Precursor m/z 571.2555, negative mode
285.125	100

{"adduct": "[2M-H]-", "neutral_mass": "286.1317", "formula": "C16H18N2O3", "instrument": "Bruker timsTOF Pro 2", "collision_energy": "20 eV", "ccs": "229.2"}
